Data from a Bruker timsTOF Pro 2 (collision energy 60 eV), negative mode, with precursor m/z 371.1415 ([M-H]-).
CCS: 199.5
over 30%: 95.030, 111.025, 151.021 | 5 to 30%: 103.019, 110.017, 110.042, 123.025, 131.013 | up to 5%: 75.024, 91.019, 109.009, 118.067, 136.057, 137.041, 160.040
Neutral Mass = 372.1485
Fragments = 151.021 C8H4FO2-; 123.025 C7H4FO-; 111.025 C6H4FO-; 103.019 C7H3O-; 95.030 C6H4F-
Formula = C20H21FN2O4
Rdbe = 11
Smiles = c1(OCC(=O)N2CCN(Cc3ccc(C(=O)O)cc3)CC2)ccc(F)cc1
